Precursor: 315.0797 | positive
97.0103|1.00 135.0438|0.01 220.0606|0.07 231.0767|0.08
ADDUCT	[M+H]+
CANDIDATE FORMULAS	C16H14N2O3S (-0.3 ppm), C10H20Cl2N4OS (-3.4 ppm), C11H9F3N6O2 (-4.7 ppm); 35 CHNOPSFCl formulas within 5 ppm
FORMULA	C16H14N2O3S
SMILES	COc1ccc(-c2cnc(C(=O)NCc3cccs3)o2)cc1
INSTRUMENT	Orbitrap ID-X
COLLISION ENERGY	NCE 20%
